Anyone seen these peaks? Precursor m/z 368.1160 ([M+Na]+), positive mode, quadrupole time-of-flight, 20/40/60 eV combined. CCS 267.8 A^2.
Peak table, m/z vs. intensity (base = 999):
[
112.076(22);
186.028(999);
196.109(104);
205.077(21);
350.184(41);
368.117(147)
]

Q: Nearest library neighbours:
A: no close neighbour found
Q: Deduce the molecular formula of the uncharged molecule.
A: C16H19N5O2S
Q: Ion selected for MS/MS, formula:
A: C16H19N5NaO2S+
Q: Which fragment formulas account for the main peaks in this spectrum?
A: 186.028 C7H5N3NaO2+
Q: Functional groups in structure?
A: amide, tertiary amine, urea, pyridine, piperazine, thiophene
Q: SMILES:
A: NC(=O)c1cccc(NC(=O)N2CCN(Cc3ccsc3)CC2)n1
